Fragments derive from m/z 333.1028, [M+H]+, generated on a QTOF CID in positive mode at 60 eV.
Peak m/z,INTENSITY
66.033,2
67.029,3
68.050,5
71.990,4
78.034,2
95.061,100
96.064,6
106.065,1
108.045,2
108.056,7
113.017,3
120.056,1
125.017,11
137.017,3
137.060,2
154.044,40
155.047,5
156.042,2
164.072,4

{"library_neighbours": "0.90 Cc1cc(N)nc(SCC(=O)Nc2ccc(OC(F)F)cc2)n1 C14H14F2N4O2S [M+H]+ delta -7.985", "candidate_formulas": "C15H16N4O3S (+3.7 ppm), C11H16N4O8 (-3.9 ppm), C12H17F5N2OS (-8.0 ppm), C12H18ClFN6S (-9.3 ppm); 78 CHNOPSFCl formulas within 10 ppm", "formula": "C15H16N4O3S", "fragments": "164.072 C9H10NO2+; 154.044 C6H8N3S+; 125.017 C5H5N2S+; 108.056 C5H6N3+; 95.061 C5H7N2+; 71.990 C2H2NS+", "rdbe": "10", "smiles": "Cc1cc(N)nc(SCC(=O)Nc2ccc3c(c2)OCCO3)n1"}
